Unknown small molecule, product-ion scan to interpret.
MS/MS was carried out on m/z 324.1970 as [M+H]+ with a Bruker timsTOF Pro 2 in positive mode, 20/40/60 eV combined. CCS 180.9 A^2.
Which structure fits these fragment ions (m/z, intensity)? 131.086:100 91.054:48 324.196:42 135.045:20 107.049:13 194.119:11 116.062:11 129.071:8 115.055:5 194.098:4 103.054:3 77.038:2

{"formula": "C21H25NO2", "smiles": "CCCN(Cc1ccc(C(=O)O)cc1)C1CCc2ccccc2C1", "name": "4-{[propyl(1,2,3,4-tetrahydronaphthalen-2-yl)amino]methyl}benzoic acid"}
